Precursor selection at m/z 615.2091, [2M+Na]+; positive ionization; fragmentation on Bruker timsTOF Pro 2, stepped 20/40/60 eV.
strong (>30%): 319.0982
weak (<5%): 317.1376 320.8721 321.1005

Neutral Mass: 296.1092
Formula: C15H18ClFN2O
